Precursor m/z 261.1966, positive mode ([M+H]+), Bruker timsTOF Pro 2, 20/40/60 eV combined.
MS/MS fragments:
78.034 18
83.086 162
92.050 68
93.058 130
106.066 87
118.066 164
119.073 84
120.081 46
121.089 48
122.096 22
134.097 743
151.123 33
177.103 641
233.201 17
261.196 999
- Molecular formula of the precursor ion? C16H25N2O+
- Deduce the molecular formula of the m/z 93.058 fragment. C6H7N+
- Best-fit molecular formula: C16H24N2O
- Rings/DBs: 6
- Predicted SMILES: CC(C)(CNC(=O)C(C)(C)C1CC1)c1ccccn1
